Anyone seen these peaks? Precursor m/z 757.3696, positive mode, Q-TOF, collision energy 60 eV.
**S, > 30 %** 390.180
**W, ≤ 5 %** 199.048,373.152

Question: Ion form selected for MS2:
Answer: [2M+Na]+
Question: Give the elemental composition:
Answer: C21H25N3O3
Question: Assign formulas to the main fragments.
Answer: 390.180 C21H25N3NaO3+, 199.048 C9H8N2NaO2+
Question: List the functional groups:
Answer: amide, benzene ring
Question: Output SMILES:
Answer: c1ccc(C)cc1C(C)(C)CNC(=O)C(=O)Nc1ccccc1CC(N)=O
